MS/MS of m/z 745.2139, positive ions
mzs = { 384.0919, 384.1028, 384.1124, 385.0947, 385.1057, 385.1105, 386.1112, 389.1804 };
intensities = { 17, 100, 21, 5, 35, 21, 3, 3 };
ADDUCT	[2M+Na]+
FORMULA	C19H17F2NO4
INSTRUMENT	Bruker timsTOF Pro 2
COLLISION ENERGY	20 eV
